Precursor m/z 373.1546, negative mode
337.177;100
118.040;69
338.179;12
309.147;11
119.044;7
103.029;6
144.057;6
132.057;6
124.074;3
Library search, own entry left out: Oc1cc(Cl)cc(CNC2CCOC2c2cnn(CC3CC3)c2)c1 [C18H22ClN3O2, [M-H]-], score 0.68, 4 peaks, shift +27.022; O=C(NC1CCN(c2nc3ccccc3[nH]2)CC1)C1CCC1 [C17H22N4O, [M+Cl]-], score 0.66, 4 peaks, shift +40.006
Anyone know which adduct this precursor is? [M+Cl]-
Which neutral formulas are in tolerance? C18H22N6O (-0.9 ppm), C10H26N8O3S (+1.0 ppm), C17H32ClFOS (+1.6 ppm), C16H32FO2PS (+2.2 ppm); 34 CHNOPSFCl formulas within 10 ppm
What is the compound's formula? C18H22N6O
Major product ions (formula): 337.177 C18H21N6O-; 309.147 C16H17N6O-; 144.057 C8H6N3-; 118.040 C6H4N3-; 103.029 C6H3N2-
Mass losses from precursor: ClH (hydrogen chloride) to 337.177
Ring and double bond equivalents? 11
What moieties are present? lactam, nitrile, pyridine, imidazole
Structure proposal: CCN1C(=O)CCC(CNc2ccnc(C#N)c2)C1c1nccn1C
MS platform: Bruker timsTOF Pro 2
Which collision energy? 40 eV
CCS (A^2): 188.0
